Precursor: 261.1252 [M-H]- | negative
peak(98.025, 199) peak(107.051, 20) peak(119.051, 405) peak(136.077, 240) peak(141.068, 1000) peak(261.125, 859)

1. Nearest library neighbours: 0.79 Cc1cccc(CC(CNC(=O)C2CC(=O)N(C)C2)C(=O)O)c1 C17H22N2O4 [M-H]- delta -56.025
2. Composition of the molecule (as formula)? C14H18N2O3
3. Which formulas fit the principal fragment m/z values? 141.068 C6H9N2O2-, 136.077 C8H10NO-, 119.051 C8H7O-, 98.025 C4H4NO2-
4. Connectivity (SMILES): CN1CC(C(=O)NCCc2ccccc2O)CC1=O
5. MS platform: Bruker timsTOF Pro 2
6. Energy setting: stepped 20/40/60 eV
7. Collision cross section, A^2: 170.3
